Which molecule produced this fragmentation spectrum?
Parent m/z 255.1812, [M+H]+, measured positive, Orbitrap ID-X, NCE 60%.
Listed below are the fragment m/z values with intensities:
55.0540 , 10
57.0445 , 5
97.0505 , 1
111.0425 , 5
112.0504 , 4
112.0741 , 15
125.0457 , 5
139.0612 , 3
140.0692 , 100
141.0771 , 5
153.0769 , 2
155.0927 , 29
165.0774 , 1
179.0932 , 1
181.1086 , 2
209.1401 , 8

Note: [M+H]+ assumed; M = 255.1812 - 1.0073 = 254.1739 Da.
Against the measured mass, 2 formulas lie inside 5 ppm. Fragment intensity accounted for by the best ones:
C12H22N4O2 -1.4 ppm, 99%
C7H23ClN8 +2.0 ppm, 64%
m/z 155.0927: C6H11N4O+ (C12H22N4O2); unassigned (C7H23ClN8).
Fragment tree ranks C12H22N4O2 first (-1.4 ppm, RDBE 4).
Interpretation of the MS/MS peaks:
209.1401 C10H17N4O+, loss of C2H6O
155.0927 C6H11N4O+, loss of C6H12O
141.0771 C5H9N4O+, loss of C7H14O
140.0692 C5H8N4O+, loss of C7H15O
112.0741 C4H8N4+, loss of C8H15O2
55.0540 C4H7+, loss of C8H16N4O2
For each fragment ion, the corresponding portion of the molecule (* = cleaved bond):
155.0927 *Nc1nc(NC)ncc1OC
55.0540 *CCCC
Best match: Interferon receptor agonist (C12H22N4O2), SMILES CCCCC(CO)Nc1nc(NC)ncc1OC
Note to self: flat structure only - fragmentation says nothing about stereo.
